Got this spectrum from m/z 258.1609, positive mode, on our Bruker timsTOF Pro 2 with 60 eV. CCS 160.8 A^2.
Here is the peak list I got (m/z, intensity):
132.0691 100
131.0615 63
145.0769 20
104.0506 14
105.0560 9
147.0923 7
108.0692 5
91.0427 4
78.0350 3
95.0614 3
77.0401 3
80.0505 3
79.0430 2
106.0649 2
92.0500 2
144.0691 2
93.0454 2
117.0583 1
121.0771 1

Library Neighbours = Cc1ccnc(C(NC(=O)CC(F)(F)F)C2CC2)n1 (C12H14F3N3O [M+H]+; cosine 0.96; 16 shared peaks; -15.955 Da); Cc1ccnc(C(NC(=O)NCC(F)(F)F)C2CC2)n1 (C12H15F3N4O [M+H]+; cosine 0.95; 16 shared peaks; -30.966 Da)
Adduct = [M+H]+
Neutral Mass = 257.1528
Candidate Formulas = C12H20FN3O2 (-1.3 ppm), C15H19N3O (+3.2 ppm), C13H24NO2P (-3.3 ppm), C14H24ClNO (-4.0 ppm), C9H21F2N3O3 (-5.7 ppm); 9 CHNOPSFCl formulas within 10 ppm
Formula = C15H19N3O
Precursor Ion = C15H20N3O+
Smiles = C1=CCC(C(=O)NC(c2nccc(C)n2)C2CC2)C1
